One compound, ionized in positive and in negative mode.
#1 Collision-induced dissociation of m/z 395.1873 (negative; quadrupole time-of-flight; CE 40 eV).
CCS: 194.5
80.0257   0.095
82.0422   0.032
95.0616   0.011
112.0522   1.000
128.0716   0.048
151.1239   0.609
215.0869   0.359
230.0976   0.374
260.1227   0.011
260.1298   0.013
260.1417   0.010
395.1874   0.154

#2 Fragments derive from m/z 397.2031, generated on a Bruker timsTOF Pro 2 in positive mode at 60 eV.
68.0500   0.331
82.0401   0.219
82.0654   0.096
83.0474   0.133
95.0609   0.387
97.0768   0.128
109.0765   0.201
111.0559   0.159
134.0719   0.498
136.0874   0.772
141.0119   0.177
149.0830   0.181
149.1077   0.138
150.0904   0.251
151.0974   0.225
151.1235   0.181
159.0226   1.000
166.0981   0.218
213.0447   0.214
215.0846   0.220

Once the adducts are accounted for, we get 396.1946 from 395.1873 as [M-H]-; 396.1958 from 397.2031 as [M+H]+.
Predicted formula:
C17H28N6O3S
What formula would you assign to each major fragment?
from the [M+H]+ precursor, 151.0974 C7H11N4+; 136.0874 C7H10N3+; 134.0719 C7H8N3+; 95.0609 C5H7N2+; 68.0500 C4H6N+
Structure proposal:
n1(CC(C)C)nc(C)c(S(=O)(=O)NC2CCCn3nc(COC)nc32)c1C
